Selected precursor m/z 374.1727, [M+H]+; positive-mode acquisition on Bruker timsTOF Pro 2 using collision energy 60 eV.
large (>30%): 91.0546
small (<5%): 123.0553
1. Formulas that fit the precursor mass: C20H19N7O (+0.8 ppm), C10H25FN7O5P (+4.1 ppm), C19H26F3NOS (-8.8 ppm), C12H26F2N5O4P (-9.7 ppm); 73 CHNOPSFCl formulas within 10 ppm
2. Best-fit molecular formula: C20H19N7O
3. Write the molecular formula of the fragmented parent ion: C20H20N7O+
4. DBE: 15
5. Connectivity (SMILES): n1nncn1-c1cccc(NC(=O)c2c(C)nn(Cc3ccccc3)c2C)c1
6. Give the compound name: 1-benzyl-3,5-dimethyl-N-[3-(1H-1,2,3,4-tetrazol-1-yl)phenyl]-1H-pyrazole-4-carboxamide
